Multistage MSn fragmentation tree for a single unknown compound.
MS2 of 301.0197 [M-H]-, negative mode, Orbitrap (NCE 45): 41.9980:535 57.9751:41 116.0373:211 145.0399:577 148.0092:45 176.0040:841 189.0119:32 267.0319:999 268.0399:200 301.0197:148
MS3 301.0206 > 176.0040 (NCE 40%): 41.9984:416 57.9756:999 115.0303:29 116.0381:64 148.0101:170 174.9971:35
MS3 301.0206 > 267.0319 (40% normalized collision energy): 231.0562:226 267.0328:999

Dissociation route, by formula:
C15H10ClN2OS- -(H2S)-> C15H8ClN2O-
- Candidate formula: C15H11ClN2OS
- Top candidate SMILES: O=c1nc(SCc2cccc(Cl)c2)[nH]c2ccccc12
